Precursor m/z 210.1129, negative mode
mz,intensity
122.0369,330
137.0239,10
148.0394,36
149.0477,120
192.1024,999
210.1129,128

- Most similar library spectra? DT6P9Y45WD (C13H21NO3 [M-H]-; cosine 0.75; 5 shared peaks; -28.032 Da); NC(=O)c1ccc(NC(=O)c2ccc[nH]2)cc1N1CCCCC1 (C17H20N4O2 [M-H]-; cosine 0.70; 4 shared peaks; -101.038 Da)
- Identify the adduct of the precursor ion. [M-H]-
- Formula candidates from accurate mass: C6H18ClN5O (+0.9 ppm), C5H18N5O2P (+1.7 ppm), C9H19F2NS (-2.1 ppm), C11H17NO3 (-3.2 ppm)
- Give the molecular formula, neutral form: C11H17NO3
- Assign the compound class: Phenols / Benzenediols
- Which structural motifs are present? phenol; alcohol; secondary amine; benzene ring
- Structure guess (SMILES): CC(C)NCC(O)c1ccc(O)c(O)c1
- Common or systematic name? Isoproterenol
- Which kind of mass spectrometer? Orbitrap ID-X
- Collision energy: NCE 20/30/60 merged
